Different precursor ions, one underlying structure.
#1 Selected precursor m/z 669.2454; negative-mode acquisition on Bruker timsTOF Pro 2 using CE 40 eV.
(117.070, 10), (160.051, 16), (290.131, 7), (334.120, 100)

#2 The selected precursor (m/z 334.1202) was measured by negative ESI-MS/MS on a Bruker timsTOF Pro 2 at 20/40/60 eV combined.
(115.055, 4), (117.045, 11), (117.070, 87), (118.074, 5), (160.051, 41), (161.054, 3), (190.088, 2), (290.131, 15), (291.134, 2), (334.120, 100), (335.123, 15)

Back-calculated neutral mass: 335.1263 from 669.2454 as [2M-H]-; 335.1275 from 334.1202 as [M-H]-.
Formula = C19H17N3O3
Fragments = from the [M-H]- precursor, 290.131 C18H16N3O-; 160.051 C8H6N3O-; 117.070 C9H9-; 117.045 C7H5N2-; 115.055 C9H7-
Smiles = c1cccn2ncc(C(=O)N3CC(C(=O)O)C(c4ccccc4)C3)c12
